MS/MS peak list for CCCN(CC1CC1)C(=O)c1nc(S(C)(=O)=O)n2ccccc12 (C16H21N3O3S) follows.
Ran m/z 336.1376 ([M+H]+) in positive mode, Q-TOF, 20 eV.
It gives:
209.039  5; 223.018  100 [C9H7N2O3S+]; 251.085  20; 257.153  6 [C15H19N3O+]; 264.081  4 [C12H14N3O2S+]; 282.091  61 [C12H16N3O3S+]; 336.138  21 [C16H22N3O3S+]
Ion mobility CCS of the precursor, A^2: 175.0
